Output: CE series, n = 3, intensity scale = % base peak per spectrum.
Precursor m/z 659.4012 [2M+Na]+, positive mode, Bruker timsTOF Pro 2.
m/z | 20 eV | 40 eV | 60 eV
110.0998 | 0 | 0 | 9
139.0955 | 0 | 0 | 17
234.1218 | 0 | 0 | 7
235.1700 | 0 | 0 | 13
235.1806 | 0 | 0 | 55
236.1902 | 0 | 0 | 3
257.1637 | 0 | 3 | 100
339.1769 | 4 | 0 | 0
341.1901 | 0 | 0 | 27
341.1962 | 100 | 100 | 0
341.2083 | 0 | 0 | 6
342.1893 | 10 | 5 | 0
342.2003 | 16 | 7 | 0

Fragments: 235.1806 C14H23N2O+
Formula: C17H26N4O2
Smiles: Cc1nc(C2(NCc3ncc(C(C)(C)C)o3)CCCCC2)no1
